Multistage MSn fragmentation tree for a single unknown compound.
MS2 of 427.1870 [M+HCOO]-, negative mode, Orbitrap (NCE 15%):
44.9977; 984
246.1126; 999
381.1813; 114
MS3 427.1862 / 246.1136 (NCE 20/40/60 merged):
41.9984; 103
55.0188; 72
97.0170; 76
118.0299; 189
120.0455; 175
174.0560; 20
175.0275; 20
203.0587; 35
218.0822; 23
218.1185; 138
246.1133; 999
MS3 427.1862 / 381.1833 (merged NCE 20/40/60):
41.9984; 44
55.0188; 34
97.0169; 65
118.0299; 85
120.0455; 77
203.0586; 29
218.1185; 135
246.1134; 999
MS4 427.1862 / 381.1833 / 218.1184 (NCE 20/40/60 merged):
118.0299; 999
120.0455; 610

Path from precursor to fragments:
C23H27N2O6-, minus C9H11NO3 gives C14H16NO3-
C23H27N2O6-, minus CH2O2 gives C22H25N2O4-, minus C9H9NO2 gives C13H16NO2-
- Candidate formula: C22H26N2O4
- Predicted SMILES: CCCOc1ccc(CNC(=O)C2CC(=O)N(c3ccc(OC)cc3)C2)cc1
- Name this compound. 1-(4-methoxyphenyl)-5-oxo-N-[(4-propoxyphenyl)methyl]pyrrolidine-3-carboxamide
